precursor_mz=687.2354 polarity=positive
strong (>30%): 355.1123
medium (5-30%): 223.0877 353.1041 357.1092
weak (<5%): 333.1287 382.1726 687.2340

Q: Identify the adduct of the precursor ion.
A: [2M+Na]+
Q: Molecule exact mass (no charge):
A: 332.1228
Q: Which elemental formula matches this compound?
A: C14H24N2O3S2
Q: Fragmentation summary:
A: 355.1123 C14H24N2NaO3S2+, 223.0877 C9H16N2NaOS+
Q: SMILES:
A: O=C(C1CCCN1S(=O)(=O)C1CCCC1)N1CCSCC1
Q: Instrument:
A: Bruker timsTOF Pro 2
Q: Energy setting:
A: 20/40/60 eV combined
Q: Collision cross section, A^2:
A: 252.3
